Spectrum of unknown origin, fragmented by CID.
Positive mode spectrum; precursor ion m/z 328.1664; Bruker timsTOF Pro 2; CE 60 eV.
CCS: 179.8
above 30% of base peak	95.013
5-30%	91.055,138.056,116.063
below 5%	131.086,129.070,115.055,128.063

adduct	[M+H]+
formula	C18H21N3O3
smiles	C1C(CNC(=O)NCCNC(=O)c2ccco2)C1c1ccccc1
name	N-[2-({[(2-phenylcyclopropyl)methyl]carbamoyl}amino)ethyl]furan-2-carboxamide
